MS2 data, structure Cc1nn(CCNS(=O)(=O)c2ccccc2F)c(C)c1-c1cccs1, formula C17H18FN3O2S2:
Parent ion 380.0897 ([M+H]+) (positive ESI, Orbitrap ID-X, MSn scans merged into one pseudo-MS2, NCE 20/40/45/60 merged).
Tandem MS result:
<peaks>
42.034 <6> "C2H4N+"
74.015 <11>
75.023 <98> "C6H3+"
93.033 <5>
94.065 <8> "C6H8N+"
95.029 <18> "C6H4F+"
97.011 <8> "C5H5S+"
109.011 <6>
111.025 <5>
113.040 <34>
121.040 <4>
123.035 <69>
138.037 <8> "C7H8NS+"
158.084 <5>
158.991 <61> "C6H4FO2S+"
178.056 <8> "C9H10N2S+"
179.064 <79> "C9H11N2S+"
191.064 <28> "C10H11N2S+"
202.033 <17> "C8H9FNO2S+"
380.090 <100> "C17H19FN3O2S2+"
</peaks>
